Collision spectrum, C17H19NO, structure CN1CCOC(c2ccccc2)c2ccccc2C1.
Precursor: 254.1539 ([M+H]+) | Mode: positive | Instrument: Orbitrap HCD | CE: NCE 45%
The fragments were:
45.0335:3|74.0599:4|91.0540:3|132.0808:4|141.0699:4|153.0699:10|165.0701:26|166.0779:95|178.0781:7|179.0858:64|181.1014:100|254.1546:12
